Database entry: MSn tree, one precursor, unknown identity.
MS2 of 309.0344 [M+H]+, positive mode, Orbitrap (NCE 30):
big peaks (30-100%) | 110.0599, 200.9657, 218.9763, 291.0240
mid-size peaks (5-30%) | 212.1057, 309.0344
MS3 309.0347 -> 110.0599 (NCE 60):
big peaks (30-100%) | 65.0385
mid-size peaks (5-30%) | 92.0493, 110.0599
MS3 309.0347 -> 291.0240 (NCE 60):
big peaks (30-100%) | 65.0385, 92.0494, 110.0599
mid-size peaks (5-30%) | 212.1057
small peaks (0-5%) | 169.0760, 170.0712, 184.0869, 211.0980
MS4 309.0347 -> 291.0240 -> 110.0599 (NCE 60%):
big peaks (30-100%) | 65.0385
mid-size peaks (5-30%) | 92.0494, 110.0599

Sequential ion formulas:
C12H14BrN4O+ -(H2O)-> C12H12BrN4+
Determine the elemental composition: C12H13BrN4O
Predicted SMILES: Cc1c(Br)c(C(=O)NCc2ccccn2)nn1C
